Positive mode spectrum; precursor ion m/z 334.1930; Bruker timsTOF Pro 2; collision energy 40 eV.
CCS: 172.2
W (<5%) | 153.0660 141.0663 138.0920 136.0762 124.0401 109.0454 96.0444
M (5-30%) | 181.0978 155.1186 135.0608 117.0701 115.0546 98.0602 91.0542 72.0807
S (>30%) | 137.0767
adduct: [M+H]+
candidate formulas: C18H24FN3O2 (+1.4 ppm), C10H23N9O4 (-4.7 ppm), C21H23N3O (+4.8 ppm); 25 CHNOPSFCl formulas within 10 ppm
formula: C18H24FN3O2
fragments: 181.0978 C9H13N2O2+, 137.0767 C9H10F+, 117.0701 C9H9+, 115.0546 C9H7+, 72.0807 C4H10N+
groups: lactam; urea; benzene ring; aryl fluoride
smiles: Cc1ccc(C(C)NC(=O)NCC2CC(=O)N(C3CC3)C2)cc1F
